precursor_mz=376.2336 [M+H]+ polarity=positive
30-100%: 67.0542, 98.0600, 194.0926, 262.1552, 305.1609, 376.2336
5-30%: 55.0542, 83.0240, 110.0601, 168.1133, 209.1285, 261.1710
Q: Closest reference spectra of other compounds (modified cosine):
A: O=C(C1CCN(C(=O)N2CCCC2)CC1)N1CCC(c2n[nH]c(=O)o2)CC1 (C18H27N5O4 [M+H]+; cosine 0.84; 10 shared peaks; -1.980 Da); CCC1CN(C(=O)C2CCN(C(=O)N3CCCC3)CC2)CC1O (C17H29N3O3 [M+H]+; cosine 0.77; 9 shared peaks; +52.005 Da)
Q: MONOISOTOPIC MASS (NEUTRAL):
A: 375.2270
Q: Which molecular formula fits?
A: C19H29N5O3
Q: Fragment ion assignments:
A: 305.1609 C15H21N4O3+; 194.0926 C9H12N3O2+; 67.0542 C5H7+
Q: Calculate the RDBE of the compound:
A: 8
Q: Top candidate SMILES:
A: Cc1noc(C2CCN(C(=O)C3CCN(C(=O)N4CCCC4)CC3)CC2)n1
Q: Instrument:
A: Orbitrap ID-X
Q: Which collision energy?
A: NCE 20/30/60 merged
